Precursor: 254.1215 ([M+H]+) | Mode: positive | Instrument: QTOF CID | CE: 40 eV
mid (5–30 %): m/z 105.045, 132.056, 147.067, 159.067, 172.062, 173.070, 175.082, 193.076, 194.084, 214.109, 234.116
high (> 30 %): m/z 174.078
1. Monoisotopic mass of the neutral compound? 253.1139
2. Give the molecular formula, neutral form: C11H13F2N5
3. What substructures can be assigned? imidazole, pyrimidine
4. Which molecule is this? 9-cyclopropyl-N-(2,2-difluoropropyl)-9H-purin-6-amine
5. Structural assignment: CC(F)(F)CNc1ncnc2c1ncn2C1CC1
